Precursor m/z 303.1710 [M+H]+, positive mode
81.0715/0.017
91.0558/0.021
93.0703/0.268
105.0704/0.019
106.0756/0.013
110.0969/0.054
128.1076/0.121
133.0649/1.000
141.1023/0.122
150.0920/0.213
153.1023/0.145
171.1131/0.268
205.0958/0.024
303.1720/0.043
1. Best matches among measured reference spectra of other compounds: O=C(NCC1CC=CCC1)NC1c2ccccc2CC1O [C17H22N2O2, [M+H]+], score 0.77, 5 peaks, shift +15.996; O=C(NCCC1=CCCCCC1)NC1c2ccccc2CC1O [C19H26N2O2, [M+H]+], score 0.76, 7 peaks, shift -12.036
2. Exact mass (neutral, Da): 302.1630
3. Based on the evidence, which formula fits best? C17H22N2O3
4. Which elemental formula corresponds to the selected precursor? C17H23N2O3+
5. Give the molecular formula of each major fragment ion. 171.1131 C8H15N2O2+; 133.0649 C9H9O+; 93.0703 C7H9+
6. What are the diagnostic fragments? 91.0558 = benzyl/tropylium
7. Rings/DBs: 8
8. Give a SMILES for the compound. O=C(NCCC1=CCOCC1)NC1c2ccccc2CC1O
9. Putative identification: 1-[2-(3,6-dihydro-2H-pyran-4-yl)ethyl]-3-(2-hydroxy-2,3-dihydro-1H-inden-1-yl)urea
10. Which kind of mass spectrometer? Bruker timsTOF Pro 2
11. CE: 20 eV
12. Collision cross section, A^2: 235.0
